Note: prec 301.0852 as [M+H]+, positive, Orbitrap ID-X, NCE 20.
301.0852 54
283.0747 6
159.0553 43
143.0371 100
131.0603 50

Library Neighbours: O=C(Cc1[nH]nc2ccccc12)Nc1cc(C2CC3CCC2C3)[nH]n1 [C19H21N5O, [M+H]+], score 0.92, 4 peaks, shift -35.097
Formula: C15H13ClN4O
Smiles: c1ccc2c(CC(=O)NCc3cc(Cl)ccn3)c[nH]c2n1
